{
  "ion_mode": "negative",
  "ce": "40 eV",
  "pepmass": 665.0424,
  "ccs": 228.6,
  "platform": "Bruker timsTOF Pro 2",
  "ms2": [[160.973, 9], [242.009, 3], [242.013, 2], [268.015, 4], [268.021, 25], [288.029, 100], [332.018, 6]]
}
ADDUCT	[2M-H]-
PRECURSOR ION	C22H23F2N6O8S4-
FORMULA	C11H12FN3O4S2
GROUPS	carboxylic acid, sulfonamide, thiophene, pyrazole
SMILES	Cc1cc(S(=O)(=O)Nc2cnn(CCF)c2)sc1C(=O)O
NAME	5-{[1-(2-fluoroethyl)-1H-pyrazol-4-yl]sulfamoyl}-3-methylthiophene-2-carboxylic acid
